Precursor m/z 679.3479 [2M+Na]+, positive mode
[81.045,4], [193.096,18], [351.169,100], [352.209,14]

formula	C19H24N2O3
smiles	N(CCOc1ccc2ccccc2c1)C(=O)C1CC(OC)CN1C
instrument	Bruker timsTOF Pro 2
collision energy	60 eV
ccs	255.2
